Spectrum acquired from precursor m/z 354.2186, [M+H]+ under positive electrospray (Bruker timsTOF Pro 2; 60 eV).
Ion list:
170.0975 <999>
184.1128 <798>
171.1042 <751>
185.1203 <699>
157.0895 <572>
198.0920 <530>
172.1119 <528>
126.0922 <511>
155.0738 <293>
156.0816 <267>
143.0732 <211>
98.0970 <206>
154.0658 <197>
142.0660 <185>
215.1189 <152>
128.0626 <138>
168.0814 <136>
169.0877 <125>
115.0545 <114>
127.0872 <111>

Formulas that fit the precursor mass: C14H27N9S (+0.9 ppm), C21H27N3O2 (+2.8 ppm), C11H25F2N9O2 (+4.0 ppm); 31 CHNOPSFCl formulas within 10 ppm. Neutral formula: C21H27N3O2. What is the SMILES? CCc1nc2ccccc2c(C(=O)N2CCC(N3CCOCC3)C2)c1C. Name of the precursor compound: 2-ethyl-3-methyl-4-[3-(morpholin-4-yl)pyrrolidine-1-carbonyl]quinoline.
